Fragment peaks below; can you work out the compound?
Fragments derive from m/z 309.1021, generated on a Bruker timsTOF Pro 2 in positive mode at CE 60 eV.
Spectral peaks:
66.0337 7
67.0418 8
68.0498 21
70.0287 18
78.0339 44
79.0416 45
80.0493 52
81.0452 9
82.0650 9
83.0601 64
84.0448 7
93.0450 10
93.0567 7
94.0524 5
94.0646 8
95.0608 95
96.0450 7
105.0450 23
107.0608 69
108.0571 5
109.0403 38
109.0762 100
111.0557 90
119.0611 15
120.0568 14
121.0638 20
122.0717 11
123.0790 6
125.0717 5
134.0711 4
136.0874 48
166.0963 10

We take [M+H]+, so the intact neutral weighs 309.1021 - 1.0073 = 308.0948 Da.
Formula: C13H16N4O3S, +1.7 ppm, RDBE 8 (one of 54 candidates at 10 ppm).
What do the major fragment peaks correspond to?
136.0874 C7H10N3+, loss of C6H7NO3S
111.0557 C5H7N2O+, loss of C8H10N2O2S
109.0762 C6H9N2+, loss of C7H8N2O3S
107.0608 C6H7N2+, loss of C7H10N2O3S
95.0608 C5H7N2+, loss of C8H10N2O3S
83.0601 C4H7N2+, loss of C9H10N2O3S
80.0493 C5H6N+, loss of C8H11N3O3S
Which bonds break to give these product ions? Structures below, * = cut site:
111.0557 *OC(*)c1cnn(C)c1
109.0762 *CC(*)c1cnn(C)c1
107.0608 *CC(*)c1cnn(C)c1
95.0608 *C(*)c1cnn(C)c1
We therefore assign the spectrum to C1(c2cnn(C)c2)CN(S(=O)(=O)c2cccnc2)CCO1, a compound of formula C13H16N4O3S.
